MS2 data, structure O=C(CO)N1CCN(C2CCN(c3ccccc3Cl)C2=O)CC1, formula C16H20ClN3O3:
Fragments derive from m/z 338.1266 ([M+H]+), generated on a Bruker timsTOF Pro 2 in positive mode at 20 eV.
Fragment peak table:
113.1083 5
140.0269 11
171.1137 43
237.0794 3
280.1216 98
338.1270 100
CCS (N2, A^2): 180.3
